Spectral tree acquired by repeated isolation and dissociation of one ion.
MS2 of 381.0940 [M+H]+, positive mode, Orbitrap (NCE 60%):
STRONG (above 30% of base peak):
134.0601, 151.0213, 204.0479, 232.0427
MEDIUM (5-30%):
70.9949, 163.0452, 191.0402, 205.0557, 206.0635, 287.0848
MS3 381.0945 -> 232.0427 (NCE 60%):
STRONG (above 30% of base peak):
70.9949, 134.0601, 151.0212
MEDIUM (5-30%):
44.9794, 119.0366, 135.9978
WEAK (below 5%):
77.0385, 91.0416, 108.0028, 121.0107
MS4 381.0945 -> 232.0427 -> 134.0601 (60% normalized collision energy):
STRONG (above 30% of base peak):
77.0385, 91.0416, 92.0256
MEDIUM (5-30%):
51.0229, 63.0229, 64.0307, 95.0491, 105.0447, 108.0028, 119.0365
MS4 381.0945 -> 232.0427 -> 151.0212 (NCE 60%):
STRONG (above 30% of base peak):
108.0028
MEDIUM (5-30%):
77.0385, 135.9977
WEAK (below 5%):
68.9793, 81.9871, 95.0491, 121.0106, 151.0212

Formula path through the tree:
C17H21N2O4S2+ -(C5H11NO2S)-> C12H10NO2S+
1. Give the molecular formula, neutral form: C17H20N2O4S2
2. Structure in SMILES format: COc1cccc(-c2nc(C)c(C(=O)NC(CCSC)C(=O)O)s2)c1
3. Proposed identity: (2S)-2-[[2-(3-methoxyphenyl)-4-methyl-1,3-thiazole-5-carbonyl]amino]-4-methylsulfanylbutanoic acid
